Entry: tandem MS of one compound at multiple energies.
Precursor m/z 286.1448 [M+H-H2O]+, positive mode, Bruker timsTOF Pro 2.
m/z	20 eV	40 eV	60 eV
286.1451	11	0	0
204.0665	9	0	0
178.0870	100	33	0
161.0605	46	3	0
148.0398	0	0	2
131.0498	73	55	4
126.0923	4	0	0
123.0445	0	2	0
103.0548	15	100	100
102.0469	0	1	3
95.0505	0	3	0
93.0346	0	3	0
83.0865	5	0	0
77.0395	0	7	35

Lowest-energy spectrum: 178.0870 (C10H12NO2+) on top. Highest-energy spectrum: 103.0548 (C8H7+) on top.
Fragments	178.0870 C10H12NO2+; 161.0605 C10H9O2+; 131.0498 C9H7O+; 103.0548 C8H7+; 77.0395 C6H5+
Formula	C17H21NO4
Smiles	CC(O)(CC(=O)NC1(c2ccc3c(c2)OCO3)CC1)C1CC1
Name	N-[1-(1,3-dioxaindan-5-yl)cyclopropyl]-3-cyclopropyl-3-hydroxybutanamide
